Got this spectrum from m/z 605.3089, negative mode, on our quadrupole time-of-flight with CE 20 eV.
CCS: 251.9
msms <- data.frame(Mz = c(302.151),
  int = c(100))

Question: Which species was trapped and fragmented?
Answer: [2M-H]-
Question: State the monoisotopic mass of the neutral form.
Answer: 303.1583
Question: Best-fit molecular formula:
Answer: C16H21N3O3
Question: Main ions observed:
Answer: 302.151 C16H20N3O3-
